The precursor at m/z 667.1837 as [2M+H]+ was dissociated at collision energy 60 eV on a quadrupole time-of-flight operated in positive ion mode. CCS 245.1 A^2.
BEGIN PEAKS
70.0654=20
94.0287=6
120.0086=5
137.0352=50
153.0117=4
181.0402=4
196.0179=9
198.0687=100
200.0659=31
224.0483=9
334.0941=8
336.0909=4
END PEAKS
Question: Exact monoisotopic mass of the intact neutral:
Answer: 333.0880
Question: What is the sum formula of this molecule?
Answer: C16H16ClN3O3
Question: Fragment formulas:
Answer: 224.0483 C11H11ClNO2+; 198.0687 C10H13ClNO+; 153.0117 C8H6ClO+; 137.0352 C6H5N2O2+; 120.0086 C6H2NO2+; 94.0287 C5H4NO+; 70.0654 C4H8N+
Question: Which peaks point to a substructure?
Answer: 70.0654 = pyrrolinium (proline/pyrrolidine immonium)
Question: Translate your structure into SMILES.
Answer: NC(=O)c1c[nH]c(C(=O)N2CCC(Oc3cccc(Cl)c3)C2)c1
Question: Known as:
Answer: 5-[3-(3-chlorophenoxy)pyrrolidine-1-carbonyl]-1H-pyrrole-3-carboxamide
